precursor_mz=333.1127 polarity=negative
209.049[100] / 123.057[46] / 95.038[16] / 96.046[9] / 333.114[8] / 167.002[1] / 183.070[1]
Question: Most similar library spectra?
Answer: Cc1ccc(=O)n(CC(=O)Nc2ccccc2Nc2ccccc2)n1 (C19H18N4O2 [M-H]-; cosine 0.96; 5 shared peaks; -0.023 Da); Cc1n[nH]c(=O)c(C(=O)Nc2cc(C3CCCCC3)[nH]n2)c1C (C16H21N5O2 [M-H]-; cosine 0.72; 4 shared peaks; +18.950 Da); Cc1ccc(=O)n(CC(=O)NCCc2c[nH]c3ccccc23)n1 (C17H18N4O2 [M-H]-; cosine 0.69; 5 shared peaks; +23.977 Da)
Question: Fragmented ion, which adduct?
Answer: [M-H]-
Question: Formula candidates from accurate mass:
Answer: C16H19ClN4O2 (+1.0 ppm), C12H24ClFO7 (+1.5 ppm), C16H27ClOS2 (+2.4 ppm), C15H24Cl2N2O2 (-4.5 ppm); 76 CHNOPSFCl formulas within 10 ppm
Question: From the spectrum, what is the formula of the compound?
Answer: C16H19ClN4O2
Question: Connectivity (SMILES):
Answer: C(CC)Nc1ccc(Cl)cc1NC(=O)Cn1nc(C)ccc1=O
Question: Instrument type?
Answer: Bruker timsTOF Pro 2
Question: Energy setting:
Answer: 20 eV
Question: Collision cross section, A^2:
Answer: 179.9
